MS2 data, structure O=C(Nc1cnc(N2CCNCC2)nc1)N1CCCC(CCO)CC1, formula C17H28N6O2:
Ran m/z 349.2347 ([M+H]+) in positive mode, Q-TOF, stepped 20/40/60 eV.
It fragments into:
349.2358; 61.3 "C17H29N6O2+" / 206.1045; 43.8 "C9H12N5O+" / 189.0778; 3.2 "C9H9N4O+"
163.0624; 100.0 "C7H7N4O+" / 144.1391; 9.6 "C8H18NO+" / 137.0469; 3.3 "C5H5N4O+"
136.0512; 5.3
